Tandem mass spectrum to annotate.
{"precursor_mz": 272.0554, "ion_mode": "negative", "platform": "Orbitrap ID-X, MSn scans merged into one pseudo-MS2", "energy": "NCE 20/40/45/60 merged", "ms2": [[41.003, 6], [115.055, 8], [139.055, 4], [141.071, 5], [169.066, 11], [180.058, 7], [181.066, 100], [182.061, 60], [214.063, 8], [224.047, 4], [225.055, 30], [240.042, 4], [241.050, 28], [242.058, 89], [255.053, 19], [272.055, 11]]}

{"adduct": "[M-H]-", "neutral_losses": "NO (nitric oxide) to 242.058", "formula": "C14H11NO5", "smiles": "Cc1ccc(C(=O)c2cc(O)c(O)c([N+](=O)[O-])c2)cc1", "name": "Tolcapone"}
